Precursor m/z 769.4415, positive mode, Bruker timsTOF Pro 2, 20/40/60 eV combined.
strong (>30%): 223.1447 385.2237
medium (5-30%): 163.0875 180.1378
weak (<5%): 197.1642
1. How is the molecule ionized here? [2M+H]+
2. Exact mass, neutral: 384.2161
3. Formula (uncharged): C21H28N4O3
4. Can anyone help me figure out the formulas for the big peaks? 385.2237 C21H29N4O3+, 223.1447 C12H19N2O2+, 180.1378 C11H18NO+, 163.0875 C9H11N2O+
5. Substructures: amide; urea; benzene ring; piperidine
6. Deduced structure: O=C(NCCc1noc2ccccc12)NC1CCC(C(=O)N2CCCCC2)C1
7. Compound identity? 3-[2-(1,2-benzoxazol-3-yl)ethyl]-1-[(1S,3R)-3-(piperidine-1-carbonyl)cyclopentyl]urea
